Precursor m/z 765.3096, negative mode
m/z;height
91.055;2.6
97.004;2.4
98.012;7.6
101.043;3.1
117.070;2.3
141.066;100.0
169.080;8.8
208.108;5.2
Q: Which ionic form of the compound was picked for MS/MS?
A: [M+HCOO]-
Q: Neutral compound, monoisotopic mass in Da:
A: 720.3128
Q: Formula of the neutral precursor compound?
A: C37H48N6O5S2
Q: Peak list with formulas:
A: 169.080 C8H13N2S-, 141.066 C6H9N2O2-
Q: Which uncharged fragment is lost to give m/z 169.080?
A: C30H36N4O7S
Q: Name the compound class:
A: Organic acids and derivatives > Carboxylic acids and derivatives > Amino acids, peptides, and analogues
Q: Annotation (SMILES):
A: CC(C)c1nc(CN(C)C(=O)NC(C(=O)NC(Cc2ccccc2)CC(O)C(Cc2ccccc2)NC(=O)OCc2cncs2)C(C)C)cs1
Q: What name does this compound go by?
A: ritonavir
Q: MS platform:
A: Orbitrap ID-X
Q: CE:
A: NCE 60
